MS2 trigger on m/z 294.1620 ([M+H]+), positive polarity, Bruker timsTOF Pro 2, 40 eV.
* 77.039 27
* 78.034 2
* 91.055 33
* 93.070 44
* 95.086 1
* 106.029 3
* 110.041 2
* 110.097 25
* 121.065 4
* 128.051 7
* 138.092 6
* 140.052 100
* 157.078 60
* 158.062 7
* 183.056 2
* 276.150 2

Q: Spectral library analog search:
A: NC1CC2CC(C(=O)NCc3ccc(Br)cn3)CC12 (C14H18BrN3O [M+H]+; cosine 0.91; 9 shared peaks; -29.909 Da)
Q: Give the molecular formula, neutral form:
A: C15H20FN3O2
Q: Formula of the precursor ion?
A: C15H21FN3O2+
Q: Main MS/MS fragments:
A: 157.078 C7H10FN2O+, 140.052 C7H7FNO+, 93.070 C7H9+, 91.055 C7H7+, 77.039 C6H5+
Q: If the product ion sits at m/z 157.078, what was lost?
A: C8H11NO
Q: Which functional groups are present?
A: amide, methoxy, primary amine, pyridine, aryl fluoride
Q: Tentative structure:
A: C1C(C(=O)NCc2nccc(OC)c2F)CC2CC(N)C12
